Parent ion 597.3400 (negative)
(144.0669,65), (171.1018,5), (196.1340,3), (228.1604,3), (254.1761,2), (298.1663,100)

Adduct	[2M-H]-
Formula	C15H25NO5
Groups	carboxylic acid, amide, methoxy, morpholine
Smiles	COC1CCCC(CC(=O)N2CC(C)OC(C(=O)O)C2)C1
Instrument	Bruker timsTOF Pro 2
Collision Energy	60 eV
Ccs	246.8
